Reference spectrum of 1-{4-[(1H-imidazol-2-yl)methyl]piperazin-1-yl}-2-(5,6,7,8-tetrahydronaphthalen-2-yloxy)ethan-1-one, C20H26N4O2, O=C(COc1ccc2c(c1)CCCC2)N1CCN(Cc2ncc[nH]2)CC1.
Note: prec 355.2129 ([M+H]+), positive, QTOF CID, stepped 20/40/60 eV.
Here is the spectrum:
275.176 100 C16H23N2O2+
355.213 44 C20H27N4O2+
287.176 21 C17H23N2O2+
161.096 18 C11H13O+
99.092 13 C5H11N2+
87.092 9 C4H11N2+
131.086 8 C10H11+
91.055 8 C7H7+
81.045 6 C4H5N2+
232.134 6 C14H18NO2+
97.077 4 C5H9N2+
70.066 3 C4H8N+
111.092 3 C6H11N2+
133.102 3 C10H13+
85.076 3 C4H9N2+
84.069 2 C4H8N2+
CCS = 181.5
